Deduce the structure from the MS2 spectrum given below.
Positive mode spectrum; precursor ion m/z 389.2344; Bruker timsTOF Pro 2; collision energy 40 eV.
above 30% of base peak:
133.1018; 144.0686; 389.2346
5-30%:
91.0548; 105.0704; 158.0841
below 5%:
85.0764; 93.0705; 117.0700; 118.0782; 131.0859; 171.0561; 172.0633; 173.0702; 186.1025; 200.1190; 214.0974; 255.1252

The [M+H]+ assignment implies a neutral mass of 389.2344 - 1.0073 = 388.2271 Da.
Of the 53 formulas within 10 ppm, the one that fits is C24H28N4O (+2.1 ppm, RDBE 13).
With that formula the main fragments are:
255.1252 C14H15N4O+, loss of C10H14
171.0561 C10H7N2O+, loss of C14H22N2
158.0841 C10H10N2+, loss of C14H19N2O
144.0686 C9H8N2+, loss of C15H21N2O
133.1018 C10H13+, loss of C14H16N4O
131.0859 C10H11+, loss of C14H18N4O
118.0782 C9H10+, loss of C15H19N4O
105.0704 C8H9+, loss of C16H20N4O
91.0548 C7H7+, loss of C17H22N4O; benzyl/tropylium
Pretty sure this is 1-[4-(1H-imidazol-1-yl)benzoyl]-4-{[4-(propan-2-yl)phenyl]methyl}piperazine, C24H28N4O, SMILES CC(C)c1ccc(CN2CCN(C(=O)c3ccc(-n4ccnc4)cc3)CC2)cc1.
